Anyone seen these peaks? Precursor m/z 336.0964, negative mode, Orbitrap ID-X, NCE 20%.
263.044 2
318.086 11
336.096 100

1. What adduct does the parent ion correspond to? [M-H]-
2. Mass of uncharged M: 337.1038
3. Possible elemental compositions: C9H22F2N3O4PS (0.0 ppm), C16H14F3N3O2 (-0.4 ppm), C10H16FN5O7 (+0.9 ppm), C13H21ClFN3O2S (+2.9 ppm), C9H20FNO11 (+4.9 ppm); 38 CHNOPSFCl formulas within 5 ppm
4. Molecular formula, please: C16H14F3N3O2
5. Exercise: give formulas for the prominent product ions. 318.086 C16H11F3N3O-
6. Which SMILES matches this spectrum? O=C(c1cc(C(F)(F)F)c[nH]c1=O)N(Cc1ccccn1)C1CC1
